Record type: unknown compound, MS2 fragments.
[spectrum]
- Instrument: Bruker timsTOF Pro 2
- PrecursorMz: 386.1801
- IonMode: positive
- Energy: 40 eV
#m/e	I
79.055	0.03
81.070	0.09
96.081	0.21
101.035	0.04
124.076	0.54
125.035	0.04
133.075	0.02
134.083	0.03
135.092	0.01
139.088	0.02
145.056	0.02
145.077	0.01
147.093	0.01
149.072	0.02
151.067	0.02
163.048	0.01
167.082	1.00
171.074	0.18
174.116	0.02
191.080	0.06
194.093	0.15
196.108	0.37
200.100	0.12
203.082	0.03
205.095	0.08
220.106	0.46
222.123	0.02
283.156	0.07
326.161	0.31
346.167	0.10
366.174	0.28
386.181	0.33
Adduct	[M+H]+
Neutral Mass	385.1726
Formula	C17H22F3N5O2
Groups	imide, secondary amine, urea, imidazole, trifluoromethyl
Smiles	O=C1NC(=O)C2(CCC(NCC3CCc4nc(C(F)(F)F)cn4C3)CC2)N1
